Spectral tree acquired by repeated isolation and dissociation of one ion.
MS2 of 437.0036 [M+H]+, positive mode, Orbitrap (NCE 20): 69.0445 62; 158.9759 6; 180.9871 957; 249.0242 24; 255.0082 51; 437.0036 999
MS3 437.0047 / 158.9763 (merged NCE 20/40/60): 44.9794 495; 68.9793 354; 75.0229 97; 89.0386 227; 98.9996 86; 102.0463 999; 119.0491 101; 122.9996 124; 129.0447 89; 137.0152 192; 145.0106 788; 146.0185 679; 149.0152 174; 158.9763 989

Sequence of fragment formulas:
C20H16Cl3N2OS+, minus C13H11ClN2OS gives C7H5Cl2+
What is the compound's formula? C20H15Cl3N2OS. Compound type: 1-benzothiophenes. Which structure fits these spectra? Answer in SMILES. Clc1ccc(C(Cn2ccnc2)OCc2csc3c(Cl)cccc23)c(Cl)c1. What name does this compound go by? Sertaconazole.
